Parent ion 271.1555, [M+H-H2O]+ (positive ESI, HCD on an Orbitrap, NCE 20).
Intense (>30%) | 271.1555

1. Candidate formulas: C7H22ClFN8O (-0.4 ppm), C15H20N4O2 (+0.6 ppm), C8H20N10S (-1.8 ppm), C15H28OS2 (+2.2 ppm), C10H21ClN8 (+3.5 ppm); 8 CHNOPSFCl formulas within 5 ppm
2. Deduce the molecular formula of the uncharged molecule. C15H20N4O2
